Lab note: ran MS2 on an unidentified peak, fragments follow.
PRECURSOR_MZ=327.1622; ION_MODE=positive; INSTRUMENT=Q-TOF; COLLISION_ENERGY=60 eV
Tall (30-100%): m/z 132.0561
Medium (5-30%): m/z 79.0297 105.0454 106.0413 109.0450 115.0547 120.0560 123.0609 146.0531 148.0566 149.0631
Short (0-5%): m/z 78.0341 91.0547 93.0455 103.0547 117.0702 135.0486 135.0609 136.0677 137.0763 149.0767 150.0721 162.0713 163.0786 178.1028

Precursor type [M+H]+; M(neutral) = 327.1622 - 1.0073 = 326.1549 Da.
Elemental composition C18H19FN4O (+1.9 ppm, RDBE 11), picked from 40 formulas within 10 ppm.
Proposed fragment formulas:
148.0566 C9H7FN+, loss of C9H13N3O
132.0561 C7H6N3+, loss of C11H14FNO
123.0609 C8H8F+, loss of C10H12N4O
120.0560 C6H6N3+, loss of C12H14FNO
115.0547 C9H7+, loss of C9H13FN4O
Fragments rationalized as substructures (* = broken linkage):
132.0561 *Cc1cnc2cnccn12
123.0609 *C(*)c1ccc(F)c(C)c1
120.0560 *c1cnc2cnccn12
Taken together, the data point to C(c1cnc2cnccn12)N1CCOC(c2ccc(F)c(C)c2)C1 (C18H19FN4O).
